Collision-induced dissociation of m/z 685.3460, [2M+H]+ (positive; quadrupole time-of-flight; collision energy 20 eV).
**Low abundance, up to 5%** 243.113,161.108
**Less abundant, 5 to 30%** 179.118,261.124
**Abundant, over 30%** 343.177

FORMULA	C18H22N4O3
SMILES	c1(C(N)=O)ccc(C(=O)NC(c2cnn(C)c2)C2(CO)CCC2)cc1
